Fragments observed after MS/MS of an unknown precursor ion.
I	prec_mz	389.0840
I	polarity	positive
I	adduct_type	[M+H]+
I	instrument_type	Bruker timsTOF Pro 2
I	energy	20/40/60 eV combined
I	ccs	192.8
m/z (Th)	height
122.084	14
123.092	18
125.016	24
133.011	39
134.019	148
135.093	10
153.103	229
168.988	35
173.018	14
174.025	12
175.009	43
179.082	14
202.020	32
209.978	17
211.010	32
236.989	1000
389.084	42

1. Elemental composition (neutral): C18H17ClN4O2S
2. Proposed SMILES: Cn1nccc1C1OCCC1C(=O)Nc1nc(-c2ccc(Cl)cc2)cs1
3. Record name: (2R,3R)-N-[4-(4-chlorophenyl)-1,3-thiazol-2-yl]-2-(1-methyl-1H-pyrazol-5-yl)oxolane-3-carboxamide
